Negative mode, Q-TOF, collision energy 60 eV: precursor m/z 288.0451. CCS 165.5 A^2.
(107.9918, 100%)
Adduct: [M-H]-
Neutral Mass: 289.0521
Formula: C13H11N3O3S
Fragments: 107.9918 C5H2NS-
Smiles: N#Cc1csc(C(=O)N(C2CC2)C2CC(=O)NC2=O)c1
